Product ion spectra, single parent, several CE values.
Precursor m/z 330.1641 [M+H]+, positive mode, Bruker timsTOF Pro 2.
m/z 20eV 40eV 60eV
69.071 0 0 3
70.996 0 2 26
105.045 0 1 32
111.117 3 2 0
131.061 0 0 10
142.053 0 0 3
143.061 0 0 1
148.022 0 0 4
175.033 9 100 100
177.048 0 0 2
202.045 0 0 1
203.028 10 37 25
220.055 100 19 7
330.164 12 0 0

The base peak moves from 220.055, C10H10N3OS+, at the lowest energy to 175.033, C9H7N2S+, at the highest.
- Formula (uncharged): C18H23N3OS
- Best-matching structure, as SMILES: CC1CCC(C)(NC(=O)Cc2csc(-c3cccnc3)n2)CC1
